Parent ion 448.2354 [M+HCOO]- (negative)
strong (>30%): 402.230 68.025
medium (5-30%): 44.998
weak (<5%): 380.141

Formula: C24H29N5O. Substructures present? amide, tertiary amine, benzene ring, piperidine. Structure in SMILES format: CC1CCN(C(CNC(=O)c2ccccc2Cn2cncn2)c2ccccc2)CC1. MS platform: Orbitrap ID-X, MSn scans merged into one pseudo-MS2. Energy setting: stepped or merged NCE 15/20/40/60.
